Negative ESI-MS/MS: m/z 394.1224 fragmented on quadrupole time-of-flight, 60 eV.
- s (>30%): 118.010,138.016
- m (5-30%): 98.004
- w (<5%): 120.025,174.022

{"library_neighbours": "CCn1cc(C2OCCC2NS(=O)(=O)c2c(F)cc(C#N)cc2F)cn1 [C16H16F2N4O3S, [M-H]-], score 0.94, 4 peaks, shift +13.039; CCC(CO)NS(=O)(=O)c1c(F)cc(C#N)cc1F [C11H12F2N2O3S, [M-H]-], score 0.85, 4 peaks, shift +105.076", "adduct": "[M+HCOO]-", "candidate_formulas": "C11H25ClFN3O4S (+1.0 ppm), C17H17F2N3O3 (+1.1 ppm), C12H20FN5O4S (+6.3 ppm), C15H17ClFN7 (+6.9 ppm); 77 CHNOPSFCl formulas within 10 ppm", "formula": "C17H17F2N3O3", "precursor_ion": "C18H18F2N3O5-", "fragments": "138.016 C7H2F2N-; 118.010 C7HFN-", "smiles": "CNC(=O)C12CCOCC1CN(C(=O)c1c(F)cc(C#N)cc1F)C2"}
